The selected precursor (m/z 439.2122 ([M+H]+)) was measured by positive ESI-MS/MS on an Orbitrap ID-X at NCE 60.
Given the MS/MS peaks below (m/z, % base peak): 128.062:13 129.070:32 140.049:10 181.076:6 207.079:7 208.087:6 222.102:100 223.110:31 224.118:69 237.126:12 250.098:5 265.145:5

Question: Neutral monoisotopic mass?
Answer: 438.2056
Question: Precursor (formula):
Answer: C27H27N4O2+
Question: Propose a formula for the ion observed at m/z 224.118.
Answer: C14H14N3+
Question: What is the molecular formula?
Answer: C27H26N4O2
Question: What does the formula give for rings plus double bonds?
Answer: 17
Question: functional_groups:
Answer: amide, benzene ring, pyridine, morpholine, pyrazole
Question: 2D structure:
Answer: c1cccc(-c2cc(C(=O)N3CCOC4(CCc5ccccc54)C3)c3c(C)nn(C)c3n2)c1
